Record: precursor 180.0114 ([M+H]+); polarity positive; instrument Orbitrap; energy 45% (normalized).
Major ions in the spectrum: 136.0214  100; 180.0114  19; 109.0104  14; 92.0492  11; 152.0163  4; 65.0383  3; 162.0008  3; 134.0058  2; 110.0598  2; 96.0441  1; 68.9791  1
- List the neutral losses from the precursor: CO (carbon monoxide) to 152.0163, CO2 (carbon dioxide) to 136.0214
- What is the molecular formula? C8H5NO2S
- What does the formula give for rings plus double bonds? 7
- Top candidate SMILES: O=C(O)c1cc2cccnc2s1
